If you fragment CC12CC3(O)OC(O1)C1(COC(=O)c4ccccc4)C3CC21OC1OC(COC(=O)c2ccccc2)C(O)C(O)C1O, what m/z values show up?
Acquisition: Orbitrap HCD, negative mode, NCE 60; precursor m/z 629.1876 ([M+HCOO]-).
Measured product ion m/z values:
121.029	100	C7H5O2-
135.045	5	C8H7O2-
44.998	4	CHO2-
123.045	2	C7H7O2-
